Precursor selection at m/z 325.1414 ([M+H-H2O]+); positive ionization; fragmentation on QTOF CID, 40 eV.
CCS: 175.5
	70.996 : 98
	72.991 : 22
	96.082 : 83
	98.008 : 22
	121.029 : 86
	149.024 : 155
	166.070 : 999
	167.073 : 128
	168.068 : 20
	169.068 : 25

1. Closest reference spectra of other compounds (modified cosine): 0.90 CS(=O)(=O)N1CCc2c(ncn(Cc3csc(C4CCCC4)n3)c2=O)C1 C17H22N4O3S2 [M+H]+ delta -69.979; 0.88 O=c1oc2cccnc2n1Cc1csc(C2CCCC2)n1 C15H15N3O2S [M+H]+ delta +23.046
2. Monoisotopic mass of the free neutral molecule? 342.1436
3. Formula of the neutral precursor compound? C16H26N2O2S2
4. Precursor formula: C16H25N2OS2+
5. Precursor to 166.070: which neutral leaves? C7H13NOS
6. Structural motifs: amide, thiazole
7. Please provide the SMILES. CCC(C)(C)NC(=O)CS(=O)Cc1csc(C2CCCC2)n1
8. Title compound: 2-[(2-cyclopentyl-1,3-thiazol-4-yl)methanesulfinyl]-N-(2-methylbutan-2-yl)acetamide
